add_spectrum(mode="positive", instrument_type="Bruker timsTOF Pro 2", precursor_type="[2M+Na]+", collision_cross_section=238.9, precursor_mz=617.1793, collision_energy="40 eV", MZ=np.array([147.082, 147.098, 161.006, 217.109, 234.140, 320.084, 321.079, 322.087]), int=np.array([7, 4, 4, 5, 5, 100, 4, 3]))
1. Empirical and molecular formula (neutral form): C13H16FN3O2S
2. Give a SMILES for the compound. CCCc1cc(NS(=O)(=O)Cc2cccc(F)c2)n[nH]1
